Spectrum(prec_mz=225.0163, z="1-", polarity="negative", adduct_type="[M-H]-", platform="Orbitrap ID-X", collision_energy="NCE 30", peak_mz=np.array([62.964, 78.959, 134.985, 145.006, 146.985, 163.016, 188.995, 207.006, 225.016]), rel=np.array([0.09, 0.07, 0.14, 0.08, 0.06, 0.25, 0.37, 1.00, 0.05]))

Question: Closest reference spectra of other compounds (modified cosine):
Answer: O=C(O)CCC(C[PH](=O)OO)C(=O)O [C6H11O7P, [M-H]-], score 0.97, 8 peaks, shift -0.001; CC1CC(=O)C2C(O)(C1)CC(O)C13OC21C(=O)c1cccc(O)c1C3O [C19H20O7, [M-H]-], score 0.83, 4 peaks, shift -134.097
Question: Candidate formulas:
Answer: C9H10N2OS2 (+0.5 ppm), C14H4F2O (+2.5 ppm), C6H11O7P (-2.9 ppm); 10 CHNOPSFCl formulas within 5 ppm
Question: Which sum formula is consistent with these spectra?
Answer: C6H11O7P
Question: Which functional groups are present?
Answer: carboxylic acid
Question: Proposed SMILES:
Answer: O=C(O)CCC(CP(=O)(O)O)C(=O)O
